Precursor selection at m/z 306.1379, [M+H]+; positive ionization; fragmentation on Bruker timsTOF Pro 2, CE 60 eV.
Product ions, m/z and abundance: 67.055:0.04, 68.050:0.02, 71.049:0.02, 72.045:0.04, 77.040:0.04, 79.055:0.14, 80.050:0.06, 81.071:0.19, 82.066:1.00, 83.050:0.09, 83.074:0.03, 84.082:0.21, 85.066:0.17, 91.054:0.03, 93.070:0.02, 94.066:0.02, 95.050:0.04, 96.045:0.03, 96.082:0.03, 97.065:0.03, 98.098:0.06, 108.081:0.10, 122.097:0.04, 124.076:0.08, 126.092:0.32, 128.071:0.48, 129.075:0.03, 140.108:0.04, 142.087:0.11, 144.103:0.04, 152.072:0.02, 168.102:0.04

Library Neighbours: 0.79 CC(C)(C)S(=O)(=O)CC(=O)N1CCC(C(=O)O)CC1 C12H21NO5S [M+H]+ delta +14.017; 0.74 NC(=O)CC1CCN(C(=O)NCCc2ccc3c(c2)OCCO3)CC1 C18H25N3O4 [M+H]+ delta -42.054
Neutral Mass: 305.1297
Candidate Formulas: C15H25Cl2NO (-2.3 ppm), C13H23NO5S (+3.0 ppm), C16H20ClN3O (+3.7 ppm), C9H14F3N9 (-5.9 ppm), C11H20ClF4N3 (+8.0 ppm); 28 CHNOPSFCl formulas within 10 ppm
Formula: C13H23NO5S
Fragments: 128.071 C6H10NO2+, 126.092 C7H12NO+, 82.066 C5H8N+
Diagnostic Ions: 84.082 = tetrahydropyridinium (piperidine type)
Smiles: C1CC(CC(=O)O)CCN1C(=O)CS(=O)(=O)C(C)(C)C
Name: 2-{1-[2-(2-methylpropane-2-sulfonyl)acetyl]piperidin-4-yl}acetic acid
